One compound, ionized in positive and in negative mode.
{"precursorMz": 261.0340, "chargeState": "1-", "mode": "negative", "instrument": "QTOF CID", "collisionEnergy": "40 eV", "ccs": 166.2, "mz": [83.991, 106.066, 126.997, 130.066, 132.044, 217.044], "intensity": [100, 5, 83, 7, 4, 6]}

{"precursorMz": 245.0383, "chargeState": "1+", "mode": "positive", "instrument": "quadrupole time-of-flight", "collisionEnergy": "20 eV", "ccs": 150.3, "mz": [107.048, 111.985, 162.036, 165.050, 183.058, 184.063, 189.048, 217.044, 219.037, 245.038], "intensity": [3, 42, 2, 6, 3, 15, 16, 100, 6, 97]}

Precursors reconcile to 262.0413 from 261.0340 as [M-H]-; 262.0416 from 245.0383 as [M+H-H2O]+.
Write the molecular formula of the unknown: C12H10N2O3S. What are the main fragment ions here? from the [M+H-H2O]+ precursor, 217.044 C11H9N2OS+, 189.048 C10H9N2S+, 111.985 C4H2NOS+. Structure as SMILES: Cc1ccc(NC(=O)c2cscn2)cc1C(=O)O.
